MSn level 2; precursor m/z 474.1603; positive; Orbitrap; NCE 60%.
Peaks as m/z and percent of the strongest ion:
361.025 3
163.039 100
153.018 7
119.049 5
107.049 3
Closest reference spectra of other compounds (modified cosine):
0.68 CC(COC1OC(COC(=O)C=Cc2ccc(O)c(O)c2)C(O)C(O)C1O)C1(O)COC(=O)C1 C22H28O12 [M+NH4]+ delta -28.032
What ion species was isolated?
[M+NH4]+
Monoisotopic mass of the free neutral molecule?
456.1268
What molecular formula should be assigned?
C20H24O12
Which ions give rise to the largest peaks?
163.039 C9H7O3+, 153.018 C7H5O4+, 119.049 C8H7O+
Which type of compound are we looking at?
Phenylpropanoids and polyketides > Coumarins and derivatives > Coumarin glycosides
Assign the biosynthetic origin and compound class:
Shikimates and Phenylpropanoids / Coumarins
Functional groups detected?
alcohol, glycoside, benzene ring
Which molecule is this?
apiosylskimmin
Annotation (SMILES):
O=c1ccc2ccc(OC3OC(COC4OCC(O)(CO)C4O)C(O)C(O)C3O)cc2o1
Where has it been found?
Phlojodicarpus villosus, Angelica pubescens, Angelica decursiva
